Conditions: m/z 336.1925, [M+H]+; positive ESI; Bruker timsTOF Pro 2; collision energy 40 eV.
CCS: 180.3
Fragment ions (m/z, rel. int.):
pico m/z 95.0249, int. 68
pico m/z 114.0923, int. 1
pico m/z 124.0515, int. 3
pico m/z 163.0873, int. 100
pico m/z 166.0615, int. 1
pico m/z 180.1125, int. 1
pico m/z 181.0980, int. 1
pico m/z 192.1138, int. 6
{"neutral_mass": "335.1845", "precursor_ion": "C17H26N3O4+", "fragments": "192.1138 C10H14N3O+; 163.0873 C9H11N2O+; 95.0249 C4H3N2O+", "formula": "C17H25N3O4", "rdbe": "7", "groups": "carboxylic acid, amide, pyrazole", "smiles": "c1(C(=O)N(CCC(=O)O)C2CCOCC2)ccn(C2CCCC2)n1", "name": "3-[1-(1-cyclopentyl-1H-pyrazol-3-yl)-N-(oxan-4-yl)formamido]propanoic acid"}
